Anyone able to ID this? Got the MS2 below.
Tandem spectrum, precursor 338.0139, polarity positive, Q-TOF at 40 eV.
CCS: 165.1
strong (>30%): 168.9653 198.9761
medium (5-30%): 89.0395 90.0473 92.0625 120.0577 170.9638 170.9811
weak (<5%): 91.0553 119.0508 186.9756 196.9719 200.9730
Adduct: [M+H]+
Formula: C13H12BrN3O3
Smiles: COc1ccc(Br)cc1Cn1nc(C(N)=O)ccc1=O
Name: 1-[(5-bromo-2-methoxyphenyl)methyl]-6-oxo-1,6-dihydropyridazine-3-carboxamide
